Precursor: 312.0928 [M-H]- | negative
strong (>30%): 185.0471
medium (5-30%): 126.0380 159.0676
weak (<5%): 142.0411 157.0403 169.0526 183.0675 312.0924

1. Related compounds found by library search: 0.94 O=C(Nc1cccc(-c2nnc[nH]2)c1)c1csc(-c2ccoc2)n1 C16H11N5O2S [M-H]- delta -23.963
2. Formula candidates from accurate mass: C15H15N5OS (+1.1 ppm), C10H10F3N9 (-3.4 ppm), C10H21FN3O3PS (-7.8 ppm); 45 CHNOPSFCl formulas within 10 ppm
3. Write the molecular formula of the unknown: C15H15N5OS
4. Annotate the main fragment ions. 185.0471 C9H5N4O-, 159.0676 C8H7N4-, 142.0411 C8H4N3-, 126.0380 C6H8NS-
5. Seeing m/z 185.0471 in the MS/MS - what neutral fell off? C6H9NS
6. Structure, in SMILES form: CC(C)c1nc(C(=O)Nc2cccc(-c3nnc[nH]3)c2)cs1
7. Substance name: 2-(propan-2-yl)-N-[3-(4H-1,2,4-triazol-3-yl)phenyl]-1,3-thiazole-4-carboxamide
8. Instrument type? Bruker timsTOF Pro 2
9. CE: 40 eV
10. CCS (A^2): 185.8
